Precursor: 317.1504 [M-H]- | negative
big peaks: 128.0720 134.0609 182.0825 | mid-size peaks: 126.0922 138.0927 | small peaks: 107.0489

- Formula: C17H22N2O4
- Interpreted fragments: 182.0825 C9H12NO3-; 134.0609 C8H8NO-; 128.0720 C6H10NO2-
- m/z 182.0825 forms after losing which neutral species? C8H9NO
- What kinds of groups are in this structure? carboxylic acid; amide; benzene ring; piperidine
- Annotation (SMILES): C1CN(C(=O)CCNC(=O)c2ccccc2C)CCC1C(=O)O
- Instrument: Bruker timsTOF Pro 2
- CE: 40 eV
- Collision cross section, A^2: 188.1
